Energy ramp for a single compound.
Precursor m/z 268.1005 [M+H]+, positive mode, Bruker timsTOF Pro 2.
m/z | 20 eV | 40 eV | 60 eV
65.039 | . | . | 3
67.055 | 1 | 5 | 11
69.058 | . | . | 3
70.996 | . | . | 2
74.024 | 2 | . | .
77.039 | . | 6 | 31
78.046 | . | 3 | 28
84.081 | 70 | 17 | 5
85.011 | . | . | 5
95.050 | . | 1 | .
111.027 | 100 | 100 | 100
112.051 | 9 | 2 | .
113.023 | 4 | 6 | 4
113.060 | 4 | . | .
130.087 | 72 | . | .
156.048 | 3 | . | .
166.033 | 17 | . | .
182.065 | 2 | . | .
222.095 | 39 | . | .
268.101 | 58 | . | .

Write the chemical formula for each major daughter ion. 222.095 C12H16NOS+, 166.033 C8H8NOS+, 130.087 C6H12NO2+, 111.027 C6H7S+, 84.081 C5H10N+, 78.046 C6H6+, 77.039 C6H5+, 67.055 C5H7+
Formula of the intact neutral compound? C13H17NO3S
Propose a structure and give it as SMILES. Cc1ccc(CC(=O)NC(CC2CC2)C(=O)O)s1
Exam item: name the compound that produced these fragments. 3-cyclopropyl-2-[2-(5-methylthiophen-2-yl)acetamido]propanoic acid
